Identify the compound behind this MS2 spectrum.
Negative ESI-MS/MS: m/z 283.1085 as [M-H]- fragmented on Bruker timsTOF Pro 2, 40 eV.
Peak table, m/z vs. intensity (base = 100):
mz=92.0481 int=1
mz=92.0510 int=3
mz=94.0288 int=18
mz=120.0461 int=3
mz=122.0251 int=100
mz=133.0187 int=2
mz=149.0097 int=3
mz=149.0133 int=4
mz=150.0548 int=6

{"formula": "C16H16N2O3", "groups": "amide, aniline nitrogen, benzene ring", "smiles": "O=C(CNc1ccccc1)Nc1cccc2c1OCCO2"}
